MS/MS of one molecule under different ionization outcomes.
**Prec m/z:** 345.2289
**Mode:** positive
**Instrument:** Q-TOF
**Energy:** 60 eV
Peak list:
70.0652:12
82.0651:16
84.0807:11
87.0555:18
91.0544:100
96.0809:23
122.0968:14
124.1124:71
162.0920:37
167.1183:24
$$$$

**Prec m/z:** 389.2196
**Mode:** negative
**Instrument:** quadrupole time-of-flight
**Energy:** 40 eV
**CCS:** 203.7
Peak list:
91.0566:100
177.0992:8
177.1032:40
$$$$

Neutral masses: 344.2216 from 345.2289 as [M+H]+; 344.2214 from 389.2196 as [M+HCOO]-.
1. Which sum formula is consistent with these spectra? C19H28N4O2
2. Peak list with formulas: from the [M+H]+ precursor, 167.1183 C9H15N2O+, 162.0920 C10H12NO+, 124.1124 C8H14N+, 96.0809 C6H10N+, 91.0544 C7H7+
3. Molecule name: N-(2-{[(1-cyclopropylpiperidin-4-yl)carbamoyl]amino}ethyl)-2-phenylacetamide
4. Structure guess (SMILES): O=C(Cc1ccccc1)NCCNC(=O)NC1CCN(C2CC2)CC1
